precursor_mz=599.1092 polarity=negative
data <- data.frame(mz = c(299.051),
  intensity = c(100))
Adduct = [2M-H]-
Neutral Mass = 300.0580
Formula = C12H13FN2O4S
Instrument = Bruker timsTOF Pro 2
Collision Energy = 20 eV
Ccs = 230.0
